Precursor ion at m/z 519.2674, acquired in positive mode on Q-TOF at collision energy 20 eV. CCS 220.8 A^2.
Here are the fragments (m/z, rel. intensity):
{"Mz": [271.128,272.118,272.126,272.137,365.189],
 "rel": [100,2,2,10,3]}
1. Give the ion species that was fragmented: [2M+Na]+
2. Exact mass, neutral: 248.1386
3. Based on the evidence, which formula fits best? C11H16N6O
4. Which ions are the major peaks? 271.128 C11H16N6NaO+
